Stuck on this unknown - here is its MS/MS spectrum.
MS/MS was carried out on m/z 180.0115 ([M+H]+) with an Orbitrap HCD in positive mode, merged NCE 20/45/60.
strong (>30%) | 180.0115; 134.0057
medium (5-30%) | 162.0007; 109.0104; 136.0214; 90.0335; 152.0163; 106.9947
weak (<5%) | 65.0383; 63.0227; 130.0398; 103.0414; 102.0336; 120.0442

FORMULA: C8H5NO2S
SMILES: c12cccc(C(=O)O)c1snc2
